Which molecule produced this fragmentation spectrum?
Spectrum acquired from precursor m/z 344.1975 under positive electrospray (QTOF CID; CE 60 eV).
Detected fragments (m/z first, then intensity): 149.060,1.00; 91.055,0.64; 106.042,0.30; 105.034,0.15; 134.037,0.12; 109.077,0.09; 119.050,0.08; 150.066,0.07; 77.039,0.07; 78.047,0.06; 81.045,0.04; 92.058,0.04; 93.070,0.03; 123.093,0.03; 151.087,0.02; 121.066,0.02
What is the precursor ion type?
[M+H]+
Interpret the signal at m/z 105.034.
C7H5O+
Determine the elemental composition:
C19H25N3O3
double_bond_equivalents:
9
Identify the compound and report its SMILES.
CCn1cc(C2OCCCC2NC(=O)c2ccc(C)cc2OC)cn1
